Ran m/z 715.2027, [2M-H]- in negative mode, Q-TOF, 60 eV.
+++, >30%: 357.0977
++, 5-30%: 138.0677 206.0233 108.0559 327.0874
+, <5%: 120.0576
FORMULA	C15H14F4N4O2
GROUPS	amide; benzene ring; trifluoromethyl; aryl fluoride
SMILES	O=C(NCC1CCOC1c1ncn[nH]1)c1ccc(F)c(C(F)(F)F)c1
